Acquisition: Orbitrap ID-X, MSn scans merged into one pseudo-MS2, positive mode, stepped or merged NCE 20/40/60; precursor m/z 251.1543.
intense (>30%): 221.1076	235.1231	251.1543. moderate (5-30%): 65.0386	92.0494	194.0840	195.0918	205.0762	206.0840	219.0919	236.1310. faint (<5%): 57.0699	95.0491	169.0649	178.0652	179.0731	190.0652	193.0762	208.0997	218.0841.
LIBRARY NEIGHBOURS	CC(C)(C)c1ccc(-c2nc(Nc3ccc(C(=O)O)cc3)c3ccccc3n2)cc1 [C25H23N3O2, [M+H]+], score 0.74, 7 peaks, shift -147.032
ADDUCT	[M+H]+
CANDIDATE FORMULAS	C17H18N2 (+0.1 ppm), C7H16F2N8 (+1.7 ppm), C9H22N4O2S (+2.7 ppm), C14H19FN2O (-4.5 ppm)
FORMULA	C17H18N2
PRECURSOR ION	C17H19N2+
GROUPS	benzene ring, imidazole
SMILES	CC(C)(C)c1ccc(-c2nc3ccccc3[nH]2)cc1
